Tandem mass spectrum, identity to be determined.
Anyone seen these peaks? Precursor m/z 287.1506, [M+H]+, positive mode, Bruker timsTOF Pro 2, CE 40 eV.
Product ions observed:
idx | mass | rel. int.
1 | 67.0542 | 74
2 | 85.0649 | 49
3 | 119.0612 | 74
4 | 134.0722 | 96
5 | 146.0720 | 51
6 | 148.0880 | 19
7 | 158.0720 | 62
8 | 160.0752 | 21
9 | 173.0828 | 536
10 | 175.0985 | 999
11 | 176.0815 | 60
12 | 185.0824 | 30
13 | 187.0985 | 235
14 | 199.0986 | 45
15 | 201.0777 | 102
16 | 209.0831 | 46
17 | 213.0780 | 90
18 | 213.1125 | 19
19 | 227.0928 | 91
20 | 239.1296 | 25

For [M+H]+ the neutral molecule weighs 287.1506 - 1.0073 = 286.1433.
24 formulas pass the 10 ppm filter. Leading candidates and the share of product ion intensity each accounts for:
C15H18N4O2 +1.2 ppm, 98%
C13H23N2O3P -4.6 ppm, 99%
C8H15FN10O +6.6 ppm, 99%
Tie-break: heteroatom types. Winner C15H18N4O2 (+1.2 ppm, RDBE 9); runner-up C13H23N2O3P needs more element kinds.
Peak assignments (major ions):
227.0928 C12H11N4O+, loss of C3H8O
213.0780 C11H9N4O+, loss of C4H10O
201.0777 C10H9N4O+, loss of C5H10O
187.0985 C10H11N4+, loss of C5H8O2
175.0985 C9H11N4+, loss of C6H8O2
173.0828 C9H9N4+, loss of C6H10O2
67.0542 C5H7+, loss of C10H12N4O2
Portions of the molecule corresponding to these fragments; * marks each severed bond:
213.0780 *C(*)C(=O)Nc1ccc(-c2ncn(C)n2)cc1
201.0777 *C(=O)Nc1ccc(-c2ncn(C)n2)cc1
175.0985 *Nc1ccc(-c2ncn(C)n2)cc1
173.0828 *Nc1ccc(-c2ncn(C)n2)cc1
Annotation: Cn1cnc(-c2ccc(NC(=O)C3CCCOC3)cc2)n1, C15H18N4O2
